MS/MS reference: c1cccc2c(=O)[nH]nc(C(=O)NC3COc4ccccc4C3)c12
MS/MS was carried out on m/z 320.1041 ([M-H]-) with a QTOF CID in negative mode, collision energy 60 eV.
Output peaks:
212.0471/3
169.0400/6
145.0405/100
144.0453/2
127.0298/7
117.0453/11
117.0344/5
107.0513/2
102.0351/13
